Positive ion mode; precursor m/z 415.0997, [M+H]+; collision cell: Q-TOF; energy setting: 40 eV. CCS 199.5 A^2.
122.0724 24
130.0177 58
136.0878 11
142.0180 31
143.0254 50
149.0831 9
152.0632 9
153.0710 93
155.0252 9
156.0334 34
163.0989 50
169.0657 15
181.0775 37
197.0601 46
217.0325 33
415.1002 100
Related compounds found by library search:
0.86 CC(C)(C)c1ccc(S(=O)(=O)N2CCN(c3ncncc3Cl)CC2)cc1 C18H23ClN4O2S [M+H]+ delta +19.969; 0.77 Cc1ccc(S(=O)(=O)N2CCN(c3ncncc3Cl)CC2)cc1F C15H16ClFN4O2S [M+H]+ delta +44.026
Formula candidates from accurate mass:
C13H19ClN10S2 (0.0 ppm), C20H19ClN4O2S (+1.7 ppm), C14H24ClN2O8P (-8.3 ppm); 255 CHNOPSFCl formulas within 10 ppm
What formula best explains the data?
C20H19ClN4O2S
Assign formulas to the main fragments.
156.0334 C6H7ClN3+, 153.0710 C12H9+, 130.0177 C4H5ClN3+
What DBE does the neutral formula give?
13
SMILES:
c1ccccc1-c1ccc(S(=O)(=O)N2CCN(c3ncncc3Cl)CC2)cc1
Identity:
4-(4-{[1,1'-biphenyl]-4-sulfonyl}piperazin-1-yl)-5-chloropyrimidine
